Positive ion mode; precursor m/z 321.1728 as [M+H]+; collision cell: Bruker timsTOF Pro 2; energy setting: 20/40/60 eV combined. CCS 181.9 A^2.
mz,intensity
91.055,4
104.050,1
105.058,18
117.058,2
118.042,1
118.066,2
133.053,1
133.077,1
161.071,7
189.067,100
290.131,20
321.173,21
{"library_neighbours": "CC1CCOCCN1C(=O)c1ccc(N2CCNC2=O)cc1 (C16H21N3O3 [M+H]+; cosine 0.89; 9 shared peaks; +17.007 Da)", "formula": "C16H21FN4O2", "precursor_ion": "C16H22FN4O2+", "fragments": "290.131 C15H17FN3O2+, 189.067 C10H9N2O2+, 161.071 C9H9N2O+", "neutral_losses": "CH5N (methylamine) to 290.131", "smiles": "CNCC1CC(F)CN1C(=O)c1ccc(N2CCNC2=O)cc1", "name": "1-{4-[(2S,4S)-4-fluoro-2-[(methylamino)methyl]pyrrolidine-1-carbonyl]phenyl}imidazolidin-2-one"}
